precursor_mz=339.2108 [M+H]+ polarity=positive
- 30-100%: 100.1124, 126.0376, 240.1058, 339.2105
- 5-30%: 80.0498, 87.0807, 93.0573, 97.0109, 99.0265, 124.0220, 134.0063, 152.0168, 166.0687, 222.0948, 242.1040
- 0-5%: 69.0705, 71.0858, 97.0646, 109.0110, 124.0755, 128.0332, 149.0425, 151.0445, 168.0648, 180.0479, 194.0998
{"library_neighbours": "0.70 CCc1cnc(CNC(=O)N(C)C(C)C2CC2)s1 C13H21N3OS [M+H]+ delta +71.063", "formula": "C18H30N2O2S", "fragments": "240.1058 C12H18NO2S+, 134.0063 C7H4NS+, 126.0376 C6H8NS+, 100.1124 C6H14N+, 97.0109 C5H5S+", "rdbe": "5", "smiles": "c1csc(C(CNC(=O)C(C)(O)C(C)C)N2CCC(C)CC2)c1", "instrument": "Bruker timsTOF Pro 2", "collision_energy": "20/40/60 eV combined", "ccs": "181.5"}
